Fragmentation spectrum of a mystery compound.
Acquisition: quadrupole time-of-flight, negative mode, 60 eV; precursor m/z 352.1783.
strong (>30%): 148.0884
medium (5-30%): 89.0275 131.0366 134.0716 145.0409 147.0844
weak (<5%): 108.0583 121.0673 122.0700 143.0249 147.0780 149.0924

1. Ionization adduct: [M-H]-
2. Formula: C19H23N5O2
3. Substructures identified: methoxy, secondary amine, nitrile, benzene ring
4. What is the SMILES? COc1ccc(CNCC2CCC(c3nc(C4CC4)n[nH]3)O2)cc1C#N
5. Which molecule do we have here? 5-[({[(2R,5S)-5-(3-cyclopropyl-1H-1,2,4-triazol-5-yl)oxolan-2-yl]methyl}amino)methyl]-2-methoxybenzonitrile
